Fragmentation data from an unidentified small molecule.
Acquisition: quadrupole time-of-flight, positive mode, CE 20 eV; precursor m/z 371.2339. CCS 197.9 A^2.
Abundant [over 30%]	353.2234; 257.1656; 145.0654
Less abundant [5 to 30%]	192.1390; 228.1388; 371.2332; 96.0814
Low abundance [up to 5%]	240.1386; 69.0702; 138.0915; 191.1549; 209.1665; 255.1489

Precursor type [M+H]+; M(neutral) = 371.2339 - 1.0073 = 370.2266 Da.
Candidates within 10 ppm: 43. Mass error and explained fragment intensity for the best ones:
C13H32FN6O3P +2.3 ppm, 91%
C22H30N2O3 +2.6 ppm, 100%
C15H27FN8O2 +6.8 ppm, 93%
Going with C22H30N2O3 here - most fragments fit it, +2.6 ppm off, RDBE 9.
What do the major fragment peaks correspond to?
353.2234 C22H29N2O2+, loss of water (H2O)
257.1656 C16H21N2O+, loss of C6H10O2
240.1386 C16H18NO+, loss of C6H13NO2
228.1388 C15H18NO+, loss of C7H13NO2
192.1390 C12H18NO+, loss of C10H13NO2
145.0654 C10H9O+, loss of C12H22N2O2
96.0814 C6H10N+, loss of C16H21NO3
Annotation: C=CC(C)(C)C(=O)N1CCC(O)(CNC(=O)c2cccc3c2CCC3)CC1, C22H30N2O3
